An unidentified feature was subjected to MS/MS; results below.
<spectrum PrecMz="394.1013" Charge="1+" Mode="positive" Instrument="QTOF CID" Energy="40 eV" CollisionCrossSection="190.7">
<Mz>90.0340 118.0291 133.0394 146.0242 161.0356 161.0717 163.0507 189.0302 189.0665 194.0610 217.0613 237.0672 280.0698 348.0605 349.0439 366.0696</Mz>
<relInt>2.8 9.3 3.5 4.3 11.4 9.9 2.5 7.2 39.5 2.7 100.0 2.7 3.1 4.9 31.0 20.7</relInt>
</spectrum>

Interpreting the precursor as [M+H]+ gives M = 394.1013 - 1.0073, i.e. 393.0940 Da.
Mass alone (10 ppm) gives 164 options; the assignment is C18H14F3N3O4, error +1.0 ppm, RDBE 12.
Breaking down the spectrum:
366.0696 C16H11F3N3O4+, loss of ethylene (C2H4)
349.0439 C16H8F3N2O4+, loss of C2H7N
348.0605 C16H9F3N3O3+, loss of C2H6O
217.0613 C11H9N2O3+, loss of C7H6F3NO
146.0242 C8H4NO2+, loss of C10H11F3N2O2
133.0394 C7H5N2O+, loss of C11H10F3NO3
118.0291 C7H4NO+, loss of C11H11F3N2O3
Annotation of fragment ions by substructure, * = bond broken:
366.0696 *n1c(=O)[nH]c2cc(C(=O)Nc3ccccc3OC(F)(F)F)ccc2c1=O
217.0613 *C(=O)c1ccc2c(=O)n(CC)c(=O)[nH]c2c1
118.0291 *C(=O)Nc1ccccc1*
Pretty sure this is 3-ethyl-2,4-dioxo-N-[2-(trifluoromethoxy)phenyl]-1,2,3,4-tetrahydroquinazoline-7-carboxamide, C18H14F3N3O4, SMILES c1cc(C(=O)Nc2ccccc2OC(F)(F)F)cc2[nH]c(=O)n(CC)c(=O)c12.
